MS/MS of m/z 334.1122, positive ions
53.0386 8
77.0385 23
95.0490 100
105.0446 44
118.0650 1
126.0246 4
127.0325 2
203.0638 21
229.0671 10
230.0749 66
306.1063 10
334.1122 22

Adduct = [M]+
Formula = C18H16N5S+
Precursor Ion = C18H16N5S+
Diagnostic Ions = 77.0385 = phenyl
Smiles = Cc1nc(-[n+]2nc(-c3ccccc3)nn2-c2ccccc2)sc1C
Name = Thiazolyl Blue cation
Instrument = Orbitrap ID-X
Collision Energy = NCE 20%
